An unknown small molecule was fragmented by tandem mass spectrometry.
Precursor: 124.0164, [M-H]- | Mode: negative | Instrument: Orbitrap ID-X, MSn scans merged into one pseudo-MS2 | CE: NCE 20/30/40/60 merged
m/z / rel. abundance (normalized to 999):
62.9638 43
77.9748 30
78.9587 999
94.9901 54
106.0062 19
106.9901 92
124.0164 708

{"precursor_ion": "C2H7NO3P-", "diagnostic_ions": "78.9587 = metaphosphate", "formula": "C2H8NO3P", "rdbe": "0", "groups": "primary amine", "name": "(2-Aminoethyl)phosphonic acid", "smiles": "NCCP(=O)(O)O"}
